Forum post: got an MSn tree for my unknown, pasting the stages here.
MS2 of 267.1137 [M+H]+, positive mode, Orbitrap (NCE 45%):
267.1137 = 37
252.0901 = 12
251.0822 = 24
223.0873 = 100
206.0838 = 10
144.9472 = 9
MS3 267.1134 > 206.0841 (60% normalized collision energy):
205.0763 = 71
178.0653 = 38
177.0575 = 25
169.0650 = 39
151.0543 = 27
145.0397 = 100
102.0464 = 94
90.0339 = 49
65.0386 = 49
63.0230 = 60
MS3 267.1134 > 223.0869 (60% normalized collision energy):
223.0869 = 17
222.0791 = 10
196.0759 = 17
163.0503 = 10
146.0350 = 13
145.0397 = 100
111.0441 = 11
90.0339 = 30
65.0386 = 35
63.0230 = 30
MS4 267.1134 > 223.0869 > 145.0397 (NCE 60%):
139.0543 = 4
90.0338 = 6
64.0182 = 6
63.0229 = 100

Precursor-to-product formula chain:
C16H15N2O2+ -(C2H5O2)-> C14H10N2+
C16H15N2O2+ -(C2H4O)-> C14H11N2O+ -(C6H6)-> C8H5N2O+
Elemental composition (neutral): C16H14N2O2
What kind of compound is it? Diazanaphthalenes / Benzodiazines
Assigned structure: COc1cc2nc(-c3ccccc3)cnc2cc1OC
